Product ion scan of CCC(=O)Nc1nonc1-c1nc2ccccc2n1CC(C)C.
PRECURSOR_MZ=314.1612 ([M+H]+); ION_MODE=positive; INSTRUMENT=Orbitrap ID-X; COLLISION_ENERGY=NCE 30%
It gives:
(57.033 22) [C3H5O+]
(160.050 2)
(200.118 6)
(202.072 21) [C9H8N5O+]
(216.113 16)
(258.135 100) [C13H16N5O+]
(314.161 4) [C16H20N5O2+]
